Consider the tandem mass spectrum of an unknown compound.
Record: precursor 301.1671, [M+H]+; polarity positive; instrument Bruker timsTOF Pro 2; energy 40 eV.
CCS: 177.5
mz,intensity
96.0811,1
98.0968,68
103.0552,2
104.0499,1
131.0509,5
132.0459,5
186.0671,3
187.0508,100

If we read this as [M+H]+, the neutral should be 301.1671 - 1.0073 = 300.1598 Da.
formula_candidates=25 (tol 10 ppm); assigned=C16H20N4O2; error=+4.0 ppm; rdbe=9
MS2 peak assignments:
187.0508 C10H7N2O2+, loss of C6H14N2
98.0968 C6H12N+, loss of C10H9N3O2
Compound: 5-(2-hydroxyphenyl)-N-[(piperidin-4-yl)methyl]-1H-pyrazole-3-carboxamide. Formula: C16H20N4O2. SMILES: O=C(NCC1CCNCC1)c1cc(-c2ccccc2O)[nH]n1.
Closely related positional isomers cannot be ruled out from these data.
